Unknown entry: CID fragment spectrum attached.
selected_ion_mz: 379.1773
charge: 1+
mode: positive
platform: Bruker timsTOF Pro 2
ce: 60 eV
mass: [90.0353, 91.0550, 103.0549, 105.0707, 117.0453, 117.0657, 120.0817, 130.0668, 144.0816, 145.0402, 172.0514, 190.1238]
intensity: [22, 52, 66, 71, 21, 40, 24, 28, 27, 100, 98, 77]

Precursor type [M+H]+; M(neutral) = 379.1773 - 1.0073 = 378.1700 Da.
At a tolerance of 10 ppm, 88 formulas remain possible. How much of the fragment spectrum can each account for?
C14H22N10OS +0.4 ppm, 100%
C18H23FN4O4 -0.8 ppm, 100%
C19H27N2O4P -2.2 ppm, 100%
C21H22N4O3 +2.2 ppm, 100%
Parsimony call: C21H22N4O3 (+2.2 ppm, RDBE 13) beats C14H22N10OS, which covers the fragments equally but needs more heteroatom kinds.
Fragment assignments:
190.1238 C12H16NO+, loss of C9H7N3O2
172.0514 C9H6N3O+, loss of C12H17NO2
145.0402 C8H5N2O+, loss of C13H18N2O2
130.0668 C9H8N+, loss of C12H15N3O3
105.0707 C8H9+, loss of C13H14N4O3
103.0549 C8H7+, loss of C13H16N4O3
91.0550 C7H7+, loss of C14H16N4O3; benzyl/tropylium
Compound: O=C(NC(CN1CCOCC1)c1ccccc1)c1n[nH]c2ccccc2c1=O; Formula: C21H22N4O3
